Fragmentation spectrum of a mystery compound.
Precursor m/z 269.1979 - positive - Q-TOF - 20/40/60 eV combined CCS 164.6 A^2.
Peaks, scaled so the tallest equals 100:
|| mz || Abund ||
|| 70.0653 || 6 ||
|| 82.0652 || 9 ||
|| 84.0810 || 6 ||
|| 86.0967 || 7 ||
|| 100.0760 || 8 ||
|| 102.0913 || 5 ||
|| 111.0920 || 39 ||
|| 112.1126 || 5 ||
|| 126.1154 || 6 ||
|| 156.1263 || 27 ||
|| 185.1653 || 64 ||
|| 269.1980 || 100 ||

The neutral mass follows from [M+H]+ as 269.1979 - 1.0073 = 268.1906 Da.
Mass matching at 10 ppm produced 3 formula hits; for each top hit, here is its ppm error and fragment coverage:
C10H25FN4O3 -1.7 ppm, 6%
C13H24N4O2 +2.6 ppm, 100%
C8H25ClN8 +5.8 ppm, 4%
The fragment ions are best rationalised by C13H24N4O2 (delta +2.6 ppm, RDBE 4).
Fragment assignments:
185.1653 C10H21N2O+, loss of C3H4N2O
156.1263 C8H16N2O+, loss of C5H9N2O
111.0920 C6H11N2+, loss of C7H14N2O2
100.0760 C5H10NO+, loss of C8H15N3O
82.0652 C5H8N+, loss of C8H17N3O2
These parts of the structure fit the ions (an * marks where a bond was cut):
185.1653 *CN1CCN(CC(C)O)C(CC)C1
111.0920 *N1CCN(*)C(CC)C1
100.0760 *CCN(*)CC(C)O
Verdict: 1-{2-ethyl-4-[(5-methyl-1,2,4-oxadiazol-3-yl)methyl]piperazin-1-yl}propan-2-ol, formula C13H24N4O2, SMILES CCC1CN(Cc2noc(C)n2)CCN1CC(C)O.
